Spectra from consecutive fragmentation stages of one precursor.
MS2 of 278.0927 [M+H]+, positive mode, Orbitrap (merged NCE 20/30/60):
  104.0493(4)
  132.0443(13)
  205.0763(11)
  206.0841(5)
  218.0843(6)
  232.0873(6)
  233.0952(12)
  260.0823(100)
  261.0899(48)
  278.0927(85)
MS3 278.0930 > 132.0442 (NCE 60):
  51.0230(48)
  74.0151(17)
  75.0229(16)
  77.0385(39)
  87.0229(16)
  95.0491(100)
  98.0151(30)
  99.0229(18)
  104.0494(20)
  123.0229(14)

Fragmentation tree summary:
C16H12N3O2+ -(C8H6N2O)-> C8H6NO+
Formula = C16H11N3O2
Smiles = O=Nc1c(-c2c(O)[nH]c3ccccc23)[nH]c2ccccc12
Name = INDIRUBIN-3'-MONOXIME
